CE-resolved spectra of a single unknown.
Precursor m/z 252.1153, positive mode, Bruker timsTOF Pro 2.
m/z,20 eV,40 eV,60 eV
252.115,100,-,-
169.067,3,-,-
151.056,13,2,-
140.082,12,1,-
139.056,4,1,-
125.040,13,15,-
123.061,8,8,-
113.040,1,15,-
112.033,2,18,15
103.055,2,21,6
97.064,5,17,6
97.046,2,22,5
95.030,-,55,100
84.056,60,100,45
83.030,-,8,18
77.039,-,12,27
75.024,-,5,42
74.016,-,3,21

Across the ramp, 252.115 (C12H15FN3O2+) is the base peak at the low end and 95.030 (C6H4F+) at the high end.
1. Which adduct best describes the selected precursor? [M+H]+
2. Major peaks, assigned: 151.056 C9H8FO+; 140.082 C6H10N3O+; 125.040 C7H6FO+; 113.040 C6H6FO+; 103.055 C8H7+; 97.046 C6H6F+; 95.030 C6H4F+; 84.056 C3H6N3+
3. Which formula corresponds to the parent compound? C12H14FN3O2
4. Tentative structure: Cc1cn(CC(O)COc2ccc(F)cc2)nn1
